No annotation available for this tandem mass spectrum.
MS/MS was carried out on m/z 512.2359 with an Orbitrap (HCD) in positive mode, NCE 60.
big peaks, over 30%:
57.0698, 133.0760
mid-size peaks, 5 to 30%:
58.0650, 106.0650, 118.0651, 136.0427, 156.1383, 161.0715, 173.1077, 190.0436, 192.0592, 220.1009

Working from [M+H]+: M = 512.2359 - 1.0073 = 511.2286 Da.
Elemental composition C23H37N5O4S2 (-0.1 ppm, RDBE 8), picked from 140 formulas within 5 ppm.
My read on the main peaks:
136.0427 C4H10NO2S+, loss of C19H28N4O2S
118.0651 C8H8N+, loss of C15H30N4O4S2
58.0650 C3H8N+, loss of C20H30N4O4S2
57.0698 C4H9+, loss of C19H29N5O4S2; butyl cation
Annotation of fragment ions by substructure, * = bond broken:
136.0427 *S(=O)(=O)CCNCC
58.0650 *CNCC
The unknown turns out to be Litronesib; its formula is C23H37N5O4S2 and its SMILES is CCNCCS(=O)(=O)NCC1(c2ccccc2)SC(NC(=O)C(C)(C)C)=NN1C(=O)C(C)(C)C.
Class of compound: Benzene and substituted derivatives
